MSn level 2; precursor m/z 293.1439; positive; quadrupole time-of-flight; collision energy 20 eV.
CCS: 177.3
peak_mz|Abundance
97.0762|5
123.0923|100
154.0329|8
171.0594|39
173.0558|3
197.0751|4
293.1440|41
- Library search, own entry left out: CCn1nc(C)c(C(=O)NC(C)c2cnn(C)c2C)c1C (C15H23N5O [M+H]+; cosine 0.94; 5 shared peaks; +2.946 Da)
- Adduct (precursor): [M+H]+
- So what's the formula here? C14H20N4OS
- Assign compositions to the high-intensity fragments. 197.0751 C9H13N2OS+, 171.0594 C7H11N2OS+, 154.0329 C7H8NOS+, 123.0923 C7H11N2+, 97.0762 C5H9N2+
- 2D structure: Cn1ncc(C(C)NC(=O)c2sc(CC)nc2C)c1C
